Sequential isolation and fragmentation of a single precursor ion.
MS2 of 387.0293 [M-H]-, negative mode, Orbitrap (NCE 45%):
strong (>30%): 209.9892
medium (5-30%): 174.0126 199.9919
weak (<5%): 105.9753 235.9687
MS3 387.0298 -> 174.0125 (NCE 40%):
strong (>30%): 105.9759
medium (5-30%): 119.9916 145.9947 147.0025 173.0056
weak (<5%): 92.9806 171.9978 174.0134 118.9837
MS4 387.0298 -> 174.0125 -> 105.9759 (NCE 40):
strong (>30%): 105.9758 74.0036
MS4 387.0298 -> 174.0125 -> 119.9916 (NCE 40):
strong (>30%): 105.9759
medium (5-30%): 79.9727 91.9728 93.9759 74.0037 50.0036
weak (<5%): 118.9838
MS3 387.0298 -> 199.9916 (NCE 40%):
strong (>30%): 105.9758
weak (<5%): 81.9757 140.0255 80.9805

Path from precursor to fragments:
C15H11ClF3N4OS- -(C6H9ClF3N)-> C9H2N3OS-
1. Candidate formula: C15H12ClF3N4OS
2. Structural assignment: O=C(Nc1cnc(-c2ccc(Cl)s2)nc1)N1CC2CC2(C(F)(F)F)C1
